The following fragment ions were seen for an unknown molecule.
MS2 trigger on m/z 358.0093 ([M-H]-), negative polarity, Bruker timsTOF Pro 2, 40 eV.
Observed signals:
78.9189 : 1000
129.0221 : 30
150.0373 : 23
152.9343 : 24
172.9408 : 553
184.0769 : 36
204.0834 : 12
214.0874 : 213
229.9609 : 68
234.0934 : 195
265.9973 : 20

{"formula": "C14H15BrFNO4", "smiles": "O=C(O)CN(C(=O)c1ccc(Br)c(F)c1)C1CCOCC1"}
